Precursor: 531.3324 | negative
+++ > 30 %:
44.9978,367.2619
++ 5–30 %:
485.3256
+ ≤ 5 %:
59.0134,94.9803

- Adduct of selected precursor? [M+HCOO]-
- State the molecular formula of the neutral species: C30H46O5
- Main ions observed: 485.3256 C30H45O5-, 59.0134 C2H3O2-
- Canonical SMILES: CC(CC(O)C(O)C(C)(C)O)C1=C2C=CC3C4(C)CCC(=O)C(C)(C)C4CCC3(C)C2(C)CC1=O
- Proposed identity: 11-Anhydro-16-oxoalisol A
- MS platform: Orbitrap ID-X
- Collision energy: NCE 30
